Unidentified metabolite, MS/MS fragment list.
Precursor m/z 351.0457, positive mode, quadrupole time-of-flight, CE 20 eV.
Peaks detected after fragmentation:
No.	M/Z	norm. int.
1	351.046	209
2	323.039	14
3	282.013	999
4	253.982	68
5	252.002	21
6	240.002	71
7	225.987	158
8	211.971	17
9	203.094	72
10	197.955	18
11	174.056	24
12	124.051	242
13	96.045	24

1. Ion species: [M+H]+
2. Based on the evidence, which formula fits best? C14H15BrN4O2
3. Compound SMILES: n1ccn(CCC(=O)N2CC(C)Oc3ccc(Br)cc32)n1
